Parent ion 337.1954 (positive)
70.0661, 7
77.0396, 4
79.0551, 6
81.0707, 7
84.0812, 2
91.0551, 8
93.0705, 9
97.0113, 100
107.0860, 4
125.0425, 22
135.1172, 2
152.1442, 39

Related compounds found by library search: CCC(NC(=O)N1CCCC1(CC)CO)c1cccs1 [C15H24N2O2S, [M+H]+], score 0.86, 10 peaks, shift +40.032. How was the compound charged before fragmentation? [M+H]+. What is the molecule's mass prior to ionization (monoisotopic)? 336.1871. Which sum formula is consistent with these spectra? C18H28N2O2S. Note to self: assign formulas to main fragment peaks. 152.1442 C10H18N+; 125.0425 C7H9S+; 97.0113 C5H5S+. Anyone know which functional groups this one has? alcohol; urea; pyrrolidine; thiophene. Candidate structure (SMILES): CCC(NC(=O)N1CCCC1C1CCCCC1O)c1cccs1. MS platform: Bruker timsTOF Pro 2. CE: 60 eV. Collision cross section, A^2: 179.5.
